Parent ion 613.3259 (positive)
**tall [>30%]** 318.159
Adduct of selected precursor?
[2M+Na]+
Exact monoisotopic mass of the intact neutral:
295.1685
Give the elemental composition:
C18H21N3O
Instrument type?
Bruker timsTOF Pro 2
Which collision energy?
40 eV
Collision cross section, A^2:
240.5
